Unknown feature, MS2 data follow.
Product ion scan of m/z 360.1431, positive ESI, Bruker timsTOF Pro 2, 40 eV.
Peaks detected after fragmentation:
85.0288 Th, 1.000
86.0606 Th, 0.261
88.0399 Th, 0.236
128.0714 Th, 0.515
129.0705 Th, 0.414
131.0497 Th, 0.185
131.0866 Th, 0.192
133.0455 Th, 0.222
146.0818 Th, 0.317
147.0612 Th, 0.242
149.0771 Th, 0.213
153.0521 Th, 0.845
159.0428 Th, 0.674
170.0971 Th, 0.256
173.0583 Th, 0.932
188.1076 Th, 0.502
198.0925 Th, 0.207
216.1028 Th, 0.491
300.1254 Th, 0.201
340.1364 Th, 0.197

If [M+H]+ is correct, the neutral compound is 360.1431 - 1.0073 = 359.1358 Da.
Against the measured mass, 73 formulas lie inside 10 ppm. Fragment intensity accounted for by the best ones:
C13H22N5O5P -0.1 ppm, 87%
C12H18FN7O5 +1.3 ppm, 88%
C17H20F3NO4 +3.8 ppm, 95%
C15H17N7O4 +4.5 ppm, 89%
For C17H20F3NO4, m/z 340.1364 corresponds to C17H20F2NO4+; C15H17N7O4 offers no such fragment.
The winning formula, C17H20F3NO4, shows a +3.8 ppm deviation and RDBE 7.
Peak-by-peak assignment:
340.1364 C17H20F2NO4+, loss of hydrogen fluoride (FH)
300.1254 C17H18NO4+, loss of F3H3
173.0583 C9H8F3+, loss of C8H13NO4
159.0428 C8H6F3+, loss of C9H15NO4
146.0818 C6H12NO3+, loss of C11H9F3O
128.0714 C6H10NO2+, loss of C11H11F3O2
88.0399 C3H6NO2+, loss of C14H15F3O2
86.0606 C4H8NO+, loss of C13H13F3O3
85.0288 C4H5O2+, loss of C13H16F3NO2
Substructures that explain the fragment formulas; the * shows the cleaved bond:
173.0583 *C(C)c1ccccc1C(F)(F)F
159.0428 *C(*)c1ccccc1C(F)(F)F
146.0818 *N1CCOC(CC(=O)O)C1
86.0606 *C1CN(*)CCO1
Structure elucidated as CC(CC(=O)N1CCOC(CC(=O)O)C1)c1ccccc1C(F)(F)F; its formula is C17H20F3NO4.
